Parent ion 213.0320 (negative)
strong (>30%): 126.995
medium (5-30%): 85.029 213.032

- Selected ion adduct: [M-H]-
- What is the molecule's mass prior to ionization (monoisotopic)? 214.0397
- Molecular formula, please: C10H11ClO3
- Which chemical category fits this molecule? Phenoxyacetic acid derivatives
- Candidate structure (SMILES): CC(C)(Oc1ccc(Cl)cc1)C(=O)O
- Proper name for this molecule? clofibric acid
- Instrument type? Orbitrap ID-X
- Which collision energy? NCE 15/20/60 merged
